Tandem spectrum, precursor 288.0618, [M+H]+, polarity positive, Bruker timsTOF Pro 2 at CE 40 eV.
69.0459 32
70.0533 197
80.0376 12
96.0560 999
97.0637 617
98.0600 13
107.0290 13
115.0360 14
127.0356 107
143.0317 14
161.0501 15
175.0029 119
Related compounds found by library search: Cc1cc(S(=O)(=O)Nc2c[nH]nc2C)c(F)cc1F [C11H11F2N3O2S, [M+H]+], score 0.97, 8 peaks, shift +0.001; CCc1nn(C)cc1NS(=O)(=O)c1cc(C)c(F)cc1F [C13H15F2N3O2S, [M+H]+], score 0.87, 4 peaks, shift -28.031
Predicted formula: C11H11F2N3O2S
Identify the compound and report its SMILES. Cc1cc(F)c(S(=O)(=O)Nc2c[nH]nc2C)cc1F
Compound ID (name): 2,5-difluoro-4-methyl-N-(3-methyl-1H-pyrazol-4-yl)benzene-1-sulfonamide
